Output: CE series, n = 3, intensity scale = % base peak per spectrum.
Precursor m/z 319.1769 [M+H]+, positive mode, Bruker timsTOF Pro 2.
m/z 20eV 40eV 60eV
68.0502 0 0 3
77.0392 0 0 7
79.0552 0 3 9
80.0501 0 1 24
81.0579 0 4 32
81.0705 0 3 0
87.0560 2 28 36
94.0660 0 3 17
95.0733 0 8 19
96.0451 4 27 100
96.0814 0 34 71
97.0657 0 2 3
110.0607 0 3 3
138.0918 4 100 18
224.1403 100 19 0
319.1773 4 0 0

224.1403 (C11H18N3O2+) rules the low-energy spectrum, and 96.0451 (C5H6NO+) rules the high-energy one.
Formula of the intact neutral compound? C16H22N4O3. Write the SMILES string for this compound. Cc1noc(C)c1CC(C)NC(=O)NCCOc1cccnc1.
